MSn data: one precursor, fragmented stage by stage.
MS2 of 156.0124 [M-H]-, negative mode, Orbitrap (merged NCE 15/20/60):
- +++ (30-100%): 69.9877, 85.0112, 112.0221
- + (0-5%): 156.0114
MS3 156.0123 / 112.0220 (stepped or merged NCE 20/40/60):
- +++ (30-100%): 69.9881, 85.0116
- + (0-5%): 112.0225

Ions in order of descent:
C6H6NO2S-, minus CO2 gives C5H6NS-
- Which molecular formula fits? C6H7NO2S
- Output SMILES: C(C)c1ncsc1C(=O)O
